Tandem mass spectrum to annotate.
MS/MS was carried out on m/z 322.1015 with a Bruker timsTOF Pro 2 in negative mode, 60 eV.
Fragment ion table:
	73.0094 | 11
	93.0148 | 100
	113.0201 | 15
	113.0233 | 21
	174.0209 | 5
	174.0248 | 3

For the [M-H]- case the neutral comes to 322.1015 + 1.0073 = 323.1088 Da.
Taking C15H15F2N3O3 from the 54 candidates at 10 ppm (+1.9 ppm error, RDBE 9).
Here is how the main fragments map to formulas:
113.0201 C6H3F2-, loss of C9H11N3O3
93.0148 C6H2F-, loss of C9H12FN3O3
Each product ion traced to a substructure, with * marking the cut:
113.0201 *c1cccc(F)c1F
In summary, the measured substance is c1(F)cccc(C(=O)NCc2nnc(C3CCCOC3)o2)c1F, of composition C15H15F2N3O3.
